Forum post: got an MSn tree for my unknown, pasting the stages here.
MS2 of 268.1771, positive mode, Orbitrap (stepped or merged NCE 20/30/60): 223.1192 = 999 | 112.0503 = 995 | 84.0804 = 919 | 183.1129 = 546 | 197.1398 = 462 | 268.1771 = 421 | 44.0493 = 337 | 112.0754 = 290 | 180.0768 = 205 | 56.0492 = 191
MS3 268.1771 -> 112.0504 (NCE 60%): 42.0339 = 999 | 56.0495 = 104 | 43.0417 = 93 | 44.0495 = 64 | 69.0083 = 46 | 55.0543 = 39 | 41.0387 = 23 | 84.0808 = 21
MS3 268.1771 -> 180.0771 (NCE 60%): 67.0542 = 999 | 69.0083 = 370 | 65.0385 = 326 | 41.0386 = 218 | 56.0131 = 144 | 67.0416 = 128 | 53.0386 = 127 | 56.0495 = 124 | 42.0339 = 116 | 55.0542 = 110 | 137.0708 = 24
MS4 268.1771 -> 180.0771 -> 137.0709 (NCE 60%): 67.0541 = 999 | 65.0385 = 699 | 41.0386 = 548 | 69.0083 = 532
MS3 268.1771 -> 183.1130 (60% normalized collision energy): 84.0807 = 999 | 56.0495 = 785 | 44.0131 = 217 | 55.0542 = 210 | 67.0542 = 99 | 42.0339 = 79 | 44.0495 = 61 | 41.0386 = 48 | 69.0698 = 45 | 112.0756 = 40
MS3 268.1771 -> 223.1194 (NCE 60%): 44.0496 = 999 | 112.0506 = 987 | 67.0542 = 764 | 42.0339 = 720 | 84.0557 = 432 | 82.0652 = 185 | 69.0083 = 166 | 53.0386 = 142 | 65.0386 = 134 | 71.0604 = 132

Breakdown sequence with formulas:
C12H22N5O2+ -(C8H16N2O)-> C4H6N3O+
C12H22N5O2+ -(C4H12N2)-> C8H10N3O2+ -(CHNO)-> C7H9N2O+
C12H22N5O2+ -(C2H7N)-> C10H15N4O2+
Note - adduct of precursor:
[M+H]+
Deduce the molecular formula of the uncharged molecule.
C12H21N5O2
Compound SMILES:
CCNC(=O)N1CCCC(c2nc(N(C)C)no2)C1
